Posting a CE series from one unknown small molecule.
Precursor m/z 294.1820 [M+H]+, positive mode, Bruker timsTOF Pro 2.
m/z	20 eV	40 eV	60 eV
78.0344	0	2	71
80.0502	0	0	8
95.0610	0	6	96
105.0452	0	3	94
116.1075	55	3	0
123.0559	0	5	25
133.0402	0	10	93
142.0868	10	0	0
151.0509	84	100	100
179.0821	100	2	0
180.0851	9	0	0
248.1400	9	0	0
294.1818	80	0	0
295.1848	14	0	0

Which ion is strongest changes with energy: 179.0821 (C9H11N2O2+) at the low end, 151.0509 (C7H7N2O2+) at the high end.
{"fragments": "179.0821 C9H11N2O2+; 151.0509 C7H7N2O2+; 142.0868 C7H12NO2+; 133.0402 C7H5N2O+; 123.0559 C6H7N2O+; 116.1075 C6H14NO+; 105.0452 C6H5N2+; 95.0610 C5H7N2+", "formula": "C15H23N3O3", "smiles": "CCOc1ncc(C)cc1NC(=O)N1CCCOC(C)C1"}
